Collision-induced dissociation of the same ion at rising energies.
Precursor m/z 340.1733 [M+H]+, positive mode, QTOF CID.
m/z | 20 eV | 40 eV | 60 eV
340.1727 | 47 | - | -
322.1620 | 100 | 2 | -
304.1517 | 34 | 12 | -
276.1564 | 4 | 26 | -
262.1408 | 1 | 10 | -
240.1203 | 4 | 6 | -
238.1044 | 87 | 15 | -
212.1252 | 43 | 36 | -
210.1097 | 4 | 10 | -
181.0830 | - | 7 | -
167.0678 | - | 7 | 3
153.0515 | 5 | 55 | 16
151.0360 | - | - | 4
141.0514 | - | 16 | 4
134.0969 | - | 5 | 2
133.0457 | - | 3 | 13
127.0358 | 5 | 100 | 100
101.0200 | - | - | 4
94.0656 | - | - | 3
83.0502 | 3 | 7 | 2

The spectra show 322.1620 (C18H22F2NO2+) as the strongest signal at low energy, with 127.0358 (C7H5F2+) taking its place at high energy.
Assigned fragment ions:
322.1620 C18H22F2NO2+; 304.1517 C18H20F2NO+; 276.1564 C17H20F2N+; 238.1044 C13H14F2NO+; 212.1252 C12H16F2N+; 153.0515 C9H7F2+; 141.0514 C8H7F2+; 127.0358 C7H5F2+
Which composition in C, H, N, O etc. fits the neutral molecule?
C18H23F2NO3
Output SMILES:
c1(CC2CCN(C(=O)C(O)C3(O)CCC3)CC2)cc(F)ccc1F
Identify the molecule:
1-{4-[(2,5-difluorophenyl)methyl]piperidin-1-yl}-2-hydroxy-2-(1-hydroxycyclobutyl)ethan-1-one
